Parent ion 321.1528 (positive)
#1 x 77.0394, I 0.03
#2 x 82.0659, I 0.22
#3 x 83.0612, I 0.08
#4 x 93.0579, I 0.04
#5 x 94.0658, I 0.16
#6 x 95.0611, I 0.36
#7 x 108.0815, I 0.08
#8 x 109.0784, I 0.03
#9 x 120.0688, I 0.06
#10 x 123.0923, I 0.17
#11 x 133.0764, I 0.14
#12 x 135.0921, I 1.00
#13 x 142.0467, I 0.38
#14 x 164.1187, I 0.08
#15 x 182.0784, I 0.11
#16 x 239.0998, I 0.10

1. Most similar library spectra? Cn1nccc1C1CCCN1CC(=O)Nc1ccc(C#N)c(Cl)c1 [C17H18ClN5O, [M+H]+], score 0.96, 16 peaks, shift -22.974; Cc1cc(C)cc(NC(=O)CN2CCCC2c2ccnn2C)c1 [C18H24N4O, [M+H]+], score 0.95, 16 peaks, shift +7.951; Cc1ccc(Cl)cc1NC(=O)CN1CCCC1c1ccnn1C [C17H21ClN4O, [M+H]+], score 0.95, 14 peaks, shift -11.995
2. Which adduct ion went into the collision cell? [M+H]+
3. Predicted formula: C16H18F2N4O
4. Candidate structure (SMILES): Cn1nccc1C1CCCN1CC(=O)Nc1ccc(F)cc1F
5. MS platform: Bruker timsTOF Pro 2
6. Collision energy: 40 eV
7. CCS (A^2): 172.8
